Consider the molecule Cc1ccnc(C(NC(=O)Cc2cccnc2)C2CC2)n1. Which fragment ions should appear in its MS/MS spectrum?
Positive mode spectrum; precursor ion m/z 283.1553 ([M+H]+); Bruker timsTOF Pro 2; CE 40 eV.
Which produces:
30-100%: 147.0927 [C9H11N2+]	145.0768 [C9H9N2+]	132.0690 [C8H8N2+]	120.0451 [C7H6NO+]. 5-30%: 131.0608 [C8H7N2+]	92.0505 [C6H6N+]. 0-5%: 164.1186 [C9H14N3+]	122.0719 [C6H8N3+]	95.0608 [C5H7N2+]	93.0580 [C6H7N+].
